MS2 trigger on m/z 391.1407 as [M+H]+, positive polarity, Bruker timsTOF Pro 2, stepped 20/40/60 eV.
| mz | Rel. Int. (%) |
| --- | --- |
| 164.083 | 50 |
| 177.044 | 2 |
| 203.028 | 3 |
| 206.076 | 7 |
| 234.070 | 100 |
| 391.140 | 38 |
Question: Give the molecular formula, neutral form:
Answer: C19H20F2N4OS
Question: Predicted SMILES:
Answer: Cc1nn(C)c(=O)c(-c2nc(CN(C)Cc3c(F)cccc3F)cs2)c1C
